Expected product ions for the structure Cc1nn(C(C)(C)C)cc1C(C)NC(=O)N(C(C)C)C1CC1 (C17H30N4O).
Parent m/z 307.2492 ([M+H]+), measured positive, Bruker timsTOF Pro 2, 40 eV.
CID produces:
above 30% of base peak	109.0768 [C6H9N2+]	152.0827 [C7H10N3O+]
5-30%	83.0606 [C4H7N2+]	84.0447 [C4H6NO+]	100.1125 [C6H14N+]	126.0921 [C7H12NO+]
below 5%	101.0711 [C4H9N2O+]
CCS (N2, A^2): 180.4
